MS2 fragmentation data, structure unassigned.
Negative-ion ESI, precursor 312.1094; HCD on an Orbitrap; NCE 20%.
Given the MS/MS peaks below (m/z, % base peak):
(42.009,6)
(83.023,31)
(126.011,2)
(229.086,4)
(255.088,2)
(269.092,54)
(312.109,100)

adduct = [M-H]-
neutral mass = 313.1175
precursor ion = C15H14N5O3-
fragments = 83.023 CHN5-
formula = C15H15N5O3
rdbe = 11
groups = ester, benzene ring, furan
smiles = c1cc(-c2ccc(CNc3nn[nH]n3)o2)ccc1C(=O)OCC
